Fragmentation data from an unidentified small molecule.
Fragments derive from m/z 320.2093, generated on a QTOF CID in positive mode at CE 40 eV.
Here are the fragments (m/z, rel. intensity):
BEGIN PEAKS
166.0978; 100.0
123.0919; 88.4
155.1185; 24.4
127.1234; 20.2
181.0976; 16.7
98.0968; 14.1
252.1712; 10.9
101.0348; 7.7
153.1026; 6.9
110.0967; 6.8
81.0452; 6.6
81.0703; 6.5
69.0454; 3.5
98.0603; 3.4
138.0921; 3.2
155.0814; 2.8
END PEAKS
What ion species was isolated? [M+H]+. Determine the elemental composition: C16H25N5O2. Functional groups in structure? lactam, urea, piperazine, pyrazole. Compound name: N-[2-methyl-3-(1H-pyrazol-1-yl)propyl]-3-oxo-decahydroquinoxaline-1-carboxamide. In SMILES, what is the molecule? CC(CNC(=O)N1CC(=O)NC2CCCCC21)Cn1cccn1.
